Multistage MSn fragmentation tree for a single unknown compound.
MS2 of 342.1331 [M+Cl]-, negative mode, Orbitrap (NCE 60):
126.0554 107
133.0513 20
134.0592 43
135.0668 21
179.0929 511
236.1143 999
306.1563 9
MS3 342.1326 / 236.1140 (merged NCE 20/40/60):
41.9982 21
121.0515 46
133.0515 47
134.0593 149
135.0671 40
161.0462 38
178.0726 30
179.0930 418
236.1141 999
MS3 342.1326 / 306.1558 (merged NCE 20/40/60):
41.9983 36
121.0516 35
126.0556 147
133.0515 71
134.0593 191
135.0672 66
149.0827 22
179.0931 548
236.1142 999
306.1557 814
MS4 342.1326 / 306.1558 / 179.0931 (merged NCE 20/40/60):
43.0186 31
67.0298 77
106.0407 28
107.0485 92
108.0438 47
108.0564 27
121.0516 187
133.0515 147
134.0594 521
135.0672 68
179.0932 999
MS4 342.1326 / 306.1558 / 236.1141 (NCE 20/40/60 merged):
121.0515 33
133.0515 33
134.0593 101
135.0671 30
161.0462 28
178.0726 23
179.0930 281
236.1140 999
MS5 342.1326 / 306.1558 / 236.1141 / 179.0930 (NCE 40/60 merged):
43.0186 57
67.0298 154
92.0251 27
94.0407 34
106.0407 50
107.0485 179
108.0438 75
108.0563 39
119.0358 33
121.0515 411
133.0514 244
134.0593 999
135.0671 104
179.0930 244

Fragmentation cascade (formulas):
C14H21ClN5O3-, minus C4H7ClO gives C10H14N5O2-
C14H21ClN5O3-, minus ClH gives C14H20N5O3-, minus C6H9NO2 gives C8H11N4O-
C14H21ClN5O3-, minus ClH gives C14H20N5O3-, minus C4H6O gives C10H14N5O2-, minus C2H3NO gives C8H11N4O-
- Anyone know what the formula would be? C14H21N5O3
- Report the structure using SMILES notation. c1nc(N2CCOCC2)ncc1NC(=O)CNC(=O)CCC
